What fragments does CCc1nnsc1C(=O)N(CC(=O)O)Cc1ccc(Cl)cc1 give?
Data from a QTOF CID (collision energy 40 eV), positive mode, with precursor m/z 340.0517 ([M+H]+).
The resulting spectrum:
strong (over 30%): 115.033 [C4H7N2S+]; 125.016 [C7H6Cl+]
medium (5 to 30%): 239.039
weak (up to 5%): 141.013 [C5H5N2OS+]; 172.037
CCS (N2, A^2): 174.3
